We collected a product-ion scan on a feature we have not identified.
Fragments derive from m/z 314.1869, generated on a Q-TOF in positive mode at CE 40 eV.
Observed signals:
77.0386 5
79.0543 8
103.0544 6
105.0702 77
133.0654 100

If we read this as [M+H]+, the neutral should be 314.1869 - 1.0073 = 313.1796 Da.
Accurate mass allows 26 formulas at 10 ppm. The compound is C18H23N3O2 (+1.9 ppm, 9 rings plus double bonds).
Assign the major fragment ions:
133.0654 C9H9O+, loss of C9H15N3O
105.0702 C8H9+, loss of C10H15N3O2
103.0544 C8H7+, loss of C10H17N3O2
77.0386 C6H5+, loss of C12H19N3O2; phenyl
Structural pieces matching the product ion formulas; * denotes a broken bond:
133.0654 *C(=O)c1cc(C)cc(C)c1
105.0702 *c1cc(C)cc(C)c1
103.0544 *c1cc(C)cc(C)c1
Pretty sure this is N-[1-(3-cyclopropyl-1,2,4-oxadiazol-5-yl)-2-methylpropyl]-3,5-dimethylbenzamide, C18H23N3O2, SMILES c1c(C)cc(C)cc1C(=O)NC(c1nc(C2CC2)no1)C(C)C.
